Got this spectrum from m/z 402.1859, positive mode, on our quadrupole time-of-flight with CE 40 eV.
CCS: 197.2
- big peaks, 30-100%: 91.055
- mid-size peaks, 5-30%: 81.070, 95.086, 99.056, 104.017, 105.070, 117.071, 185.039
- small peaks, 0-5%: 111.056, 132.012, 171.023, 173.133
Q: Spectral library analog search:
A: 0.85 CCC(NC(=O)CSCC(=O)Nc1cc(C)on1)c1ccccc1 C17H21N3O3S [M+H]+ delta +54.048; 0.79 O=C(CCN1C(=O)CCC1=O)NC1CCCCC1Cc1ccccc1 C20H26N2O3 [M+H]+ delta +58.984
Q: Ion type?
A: [M+H]+
Q: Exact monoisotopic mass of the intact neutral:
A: 401.1773
Q: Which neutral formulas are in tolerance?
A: C15H26F3N3O6 (+3.1 ppm), C21H27N3O3S (+3.3 ppm), C14H24FN9O2S (+7.1 ppm), C16H36NO4PS2 (-9.3 ppm); 98 CHNOPSFCl formulas within 10 ppm
Q: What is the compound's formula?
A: C21H27N3O3S
Q: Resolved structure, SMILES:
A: Cc1cc(NC(=O)CSCC(=O)NC(c2ccccc2)C2CCCCC2)no1
